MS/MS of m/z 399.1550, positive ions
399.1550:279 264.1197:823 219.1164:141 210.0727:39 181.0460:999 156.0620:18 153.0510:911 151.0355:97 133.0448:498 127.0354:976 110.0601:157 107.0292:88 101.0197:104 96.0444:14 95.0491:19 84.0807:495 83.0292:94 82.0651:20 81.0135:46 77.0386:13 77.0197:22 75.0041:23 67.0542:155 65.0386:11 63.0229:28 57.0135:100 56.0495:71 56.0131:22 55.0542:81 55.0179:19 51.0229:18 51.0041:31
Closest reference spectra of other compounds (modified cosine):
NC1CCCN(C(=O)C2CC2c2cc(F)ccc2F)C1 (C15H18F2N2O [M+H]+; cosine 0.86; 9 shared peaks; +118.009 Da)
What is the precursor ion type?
[M+H]+
Computed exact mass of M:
398.1476
Molecular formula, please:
C19H24F2N2O3S
What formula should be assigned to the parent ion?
C19H25F2N2O3S+
Key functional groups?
amide, sulfone, tertiary amine, benzene ring, piperidine, aryl fluoride
SMILES:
O=C(C1CC1c1c(F)cccc1F)N1CCC(N2CCS(=O)(=O)CC2)CC1
Instrument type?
Orbitrap ID-X, MSn scans merged into one pseudo-MS2
Energy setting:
merged NCE 20/30/40/60
